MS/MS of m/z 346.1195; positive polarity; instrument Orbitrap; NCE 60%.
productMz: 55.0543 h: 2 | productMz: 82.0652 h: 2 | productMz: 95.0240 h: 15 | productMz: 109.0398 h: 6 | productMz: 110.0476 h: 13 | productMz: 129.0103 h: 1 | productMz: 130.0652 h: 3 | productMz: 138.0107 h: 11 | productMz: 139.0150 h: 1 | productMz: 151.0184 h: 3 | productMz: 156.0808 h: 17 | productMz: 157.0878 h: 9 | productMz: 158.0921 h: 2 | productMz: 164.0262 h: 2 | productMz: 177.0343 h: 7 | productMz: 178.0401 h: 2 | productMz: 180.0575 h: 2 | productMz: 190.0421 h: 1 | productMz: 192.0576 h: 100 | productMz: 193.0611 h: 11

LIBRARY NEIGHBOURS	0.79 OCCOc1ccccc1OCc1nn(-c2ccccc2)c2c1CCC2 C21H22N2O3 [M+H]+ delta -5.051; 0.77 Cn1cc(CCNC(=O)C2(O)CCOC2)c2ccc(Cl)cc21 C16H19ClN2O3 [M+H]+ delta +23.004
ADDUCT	[M]+
FORMULA	C17H19ClN4O2
FRAGMENTS	192.0576 C11H11ClN+, 156.0808 C11H10N+, 138.0107 C7H5ClN+, 109.0398 C5H5N2O+, 95.0240 C4H3N2O+
RDBE	10
GROUPS	amide, methoxy, aniline nitrogen, benzene ring, pyrrolidine, pyrimidine, aryl chloride
SMILES	COc1nccc(C(=O)NCC2CCN(c3ccc(Cl)cc3)C2)n1
